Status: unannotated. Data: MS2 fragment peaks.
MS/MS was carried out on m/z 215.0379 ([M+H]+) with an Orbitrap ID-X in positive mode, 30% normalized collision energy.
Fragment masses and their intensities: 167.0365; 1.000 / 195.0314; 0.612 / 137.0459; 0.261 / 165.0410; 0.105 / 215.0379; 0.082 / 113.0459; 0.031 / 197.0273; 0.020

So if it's [M+H]+, the molecule itself is 215.0379 - 1.0073 = 214.0306 Da.
9 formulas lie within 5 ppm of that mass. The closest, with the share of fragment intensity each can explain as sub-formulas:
C8H8FN2O2P -0.6 ppm, 1%
C7H4F2N4O2 +1.8 ppm, 100%
C9H10O4S +3.0 ppm, 1%
C7H12F2OS2 +4.0 ppm, 80%
C11H12Cl2 -4.6 ppm, 0%
Selected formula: C7H4F2N4O2 (error +1.8 ppm, RDBE 7).
Working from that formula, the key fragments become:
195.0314 C7H4FN4O2+, loss of hydrogen fluoride (FH)
167.0365 C6H4FN4O+, loss of CHFO
165.0410 C6H5N4O2+, loss of CF2
137.0459 C5H5N4O+, loss of C2F2O
Q: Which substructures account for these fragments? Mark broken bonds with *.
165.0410 *c1c(C(=O)O)cnc2ncnn12
Hence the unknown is O=C(O)c1cnc2ncnn2c1C(F)F, corresponding to C7H4F2N4O2.
